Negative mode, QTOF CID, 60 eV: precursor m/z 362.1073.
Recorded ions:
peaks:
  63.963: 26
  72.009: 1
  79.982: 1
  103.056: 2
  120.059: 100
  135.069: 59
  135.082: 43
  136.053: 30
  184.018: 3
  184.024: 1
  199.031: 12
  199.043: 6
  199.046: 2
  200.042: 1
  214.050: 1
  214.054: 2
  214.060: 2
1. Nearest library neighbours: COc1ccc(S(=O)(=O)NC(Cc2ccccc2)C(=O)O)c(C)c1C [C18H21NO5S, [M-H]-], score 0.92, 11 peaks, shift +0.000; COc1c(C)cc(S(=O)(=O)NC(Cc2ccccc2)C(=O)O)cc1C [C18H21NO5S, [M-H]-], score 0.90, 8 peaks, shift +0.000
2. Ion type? [M-H]-
3. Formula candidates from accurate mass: C18H21NO5S (+1.5 ppm), C15H22FNO6S (-1.7 ppm), C21H18ClN3O (+2.0 ppm), C11H24ClF2N5S2 (+4.4 ppm); 95 CHNOPSFCl formulas within 10 ppm
4. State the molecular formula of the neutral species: C18H21NO5S
5. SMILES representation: COc1cc(C)c(S(=O)(=O)NC(Cc2ccccc2)C(=O)O)cc1C
